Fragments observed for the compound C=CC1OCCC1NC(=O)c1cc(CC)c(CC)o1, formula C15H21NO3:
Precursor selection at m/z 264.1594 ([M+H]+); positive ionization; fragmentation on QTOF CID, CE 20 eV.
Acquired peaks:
>30%: 151.0759 264.1600 | 5-30%: 96.0813 168.1025 | <5%: 97.0655 208.1339 246.1496
CCS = 163.4
